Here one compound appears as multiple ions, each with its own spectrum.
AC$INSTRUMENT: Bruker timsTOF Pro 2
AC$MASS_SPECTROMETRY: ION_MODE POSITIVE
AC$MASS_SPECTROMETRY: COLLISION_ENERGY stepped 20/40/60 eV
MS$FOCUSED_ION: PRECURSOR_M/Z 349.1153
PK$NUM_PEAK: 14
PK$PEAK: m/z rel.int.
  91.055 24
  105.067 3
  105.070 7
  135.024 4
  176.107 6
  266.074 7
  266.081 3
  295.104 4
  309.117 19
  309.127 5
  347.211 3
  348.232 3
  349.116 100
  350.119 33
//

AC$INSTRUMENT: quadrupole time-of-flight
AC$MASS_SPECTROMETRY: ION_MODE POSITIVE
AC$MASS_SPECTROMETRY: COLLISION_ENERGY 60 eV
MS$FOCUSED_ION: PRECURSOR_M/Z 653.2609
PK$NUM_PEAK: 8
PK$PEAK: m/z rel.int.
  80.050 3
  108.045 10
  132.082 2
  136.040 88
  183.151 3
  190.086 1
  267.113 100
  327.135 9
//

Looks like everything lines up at 326.1261 from 349.1153 as [M+Na]+; 326.1268 from 653.2609 as [2M+H]+ neutral.
formula: C18H18N2O4
fragments: from the [M+Na]+ precursor, 295.104 C15H16N2NaO3+; 266.081 C16H12NO3+; 176.107 C11H14NO+; 105.070 C8H9+; 91.055 C7H7+
smiles: COC(=O)C1c2ccccc2CCN1C(=O)c1ccn(C)c(=O)c1
